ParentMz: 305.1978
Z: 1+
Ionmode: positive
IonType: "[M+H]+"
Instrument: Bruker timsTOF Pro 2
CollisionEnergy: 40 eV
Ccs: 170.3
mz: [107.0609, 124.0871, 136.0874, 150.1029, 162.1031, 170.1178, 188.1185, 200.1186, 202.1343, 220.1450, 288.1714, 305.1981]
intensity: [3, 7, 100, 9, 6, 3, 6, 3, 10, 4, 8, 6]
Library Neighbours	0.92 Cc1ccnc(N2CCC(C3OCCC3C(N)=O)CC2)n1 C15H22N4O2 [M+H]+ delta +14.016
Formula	C16H24N4O2
Smiles	Cc1cnc(N2CCC(C3OCCC3C(N)=O)CC2)nc1C
